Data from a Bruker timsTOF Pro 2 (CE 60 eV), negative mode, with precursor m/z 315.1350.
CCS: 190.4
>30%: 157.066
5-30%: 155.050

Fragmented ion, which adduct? [M-H]-
Which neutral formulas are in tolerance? C17H20N2O4 (-0.1 ppm), C10H17FN8O3 (+4.8 ppm), C7H19ClF2N10 (-8.9 ppm); 46 CHNOPSFCl formulas within 10 ppm
Give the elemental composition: C17H20N2O4
Major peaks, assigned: 157.066 C11H9O-; 155.050 C11H7O-
Candidate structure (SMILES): O=C(O)C(=O)N1CCN(C(=O)Cc2ccc3c(c2)CCC3)CC1
Annotated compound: 2-{4-[2-(2,3-dihydro-1H-inden-5-yl)acetyl]piperazin-1-yl}-2-oxoacetic acid
